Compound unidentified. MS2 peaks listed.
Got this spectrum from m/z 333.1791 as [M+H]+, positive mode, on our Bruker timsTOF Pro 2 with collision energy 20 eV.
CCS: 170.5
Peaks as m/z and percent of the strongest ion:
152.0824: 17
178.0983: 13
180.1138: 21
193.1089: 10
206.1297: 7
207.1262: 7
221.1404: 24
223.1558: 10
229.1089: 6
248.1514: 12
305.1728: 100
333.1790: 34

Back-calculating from [M+H]+, 333.1791 - 1.0073 yields a neutral mass of 332.1718 Da.
35 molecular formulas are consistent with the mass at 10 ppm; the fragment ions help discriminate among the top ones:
C11H21FN8O3 -0.7 ppm, 56%
C12H25N6O3P -2.3 ppm, 48%
C14H20N8O2 +2.7 ppm, 100%
C14H28N4OS2 +4.1 ppm, 70%
C11H24ClF3N6 +4.6 ppm, 90%
Fragment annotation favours C14H20N8O2, with a +2.7 ppm error and RDBE of 9.
Proposed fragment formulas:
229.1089 C12H13N4O+, loss of C2H8N4O
223.1558 C11H19N4O+, loss of C3H2N4O
221.1404 C11H17N4O+, loss of C3H4N4O
207.1262 C10H15N4O+, loss of C4H6N4O
206.1297 C11H16N3O+, loss of C3H5N5O
193.1089 C9H13N4O+, loss of C5H8N4O
180.1138 C9H14N3O+, loss of C5H7N5O
178.0983 C9H12N3O+, loss of C5H9N5O
152.0824 C7H10N3O+, loss of C7H11N5O
Pieces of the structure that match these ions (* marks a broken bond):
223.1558 *N1CCN(c2nc(C)cc(OCC)n2)CC1
221.1404 *N1CCN(c2nc(C)cc(OCC)n2)CC1
206.1297 *CCN(CC*)c1nc(C)cc(OCC)n1
193.1089 *Oc1cc(C)nc(N2CCN(*)CC2)n1
Correct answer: C(C)Oc1cc(C)nc(N2CCN(C(=O)Cn3cnnn3)CC2)n1 with formula C14H20N8O2
